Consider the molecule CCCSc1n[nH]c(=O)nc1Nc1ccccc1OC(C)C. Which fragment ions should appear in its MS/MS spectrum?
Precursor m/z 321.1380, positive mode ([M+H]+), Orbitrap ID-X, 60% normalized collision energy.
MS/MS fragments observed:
mz	abundance	ion
75.0010	0.15
92.0494	0.12	C6H6N+
93.0334	0.08	C6H5O+
117.0448	0.08
118.0069	0.20
120.0444	0.72
135.0553	0.13
144.0100	0.06	C3H4N4OS+
145.0396	0.17
148.0631	0.19
160.0506	0.62
161.0346	0.09
164.0165	0.19
177.0119	0.15
194.0385	0.12
237.0444	1.00	C9H9N4O2S+
